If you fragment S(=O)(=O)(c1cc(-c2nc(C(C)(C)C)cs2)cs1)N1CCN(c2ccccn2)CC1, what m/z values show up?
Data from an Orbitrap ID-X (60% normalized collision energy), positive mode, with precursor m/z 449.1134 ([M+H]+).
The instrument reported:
94.0521 3 C5H6N2+
95.0599 100 C5H7N2+
96.0440 3
107.0599 12 C6H7N2+
108.0677 4 C6H8N2+
119.0599 5 C7H7N2+
121.0756 10 C7H9N2+
133.0755 4 C8H9N2+
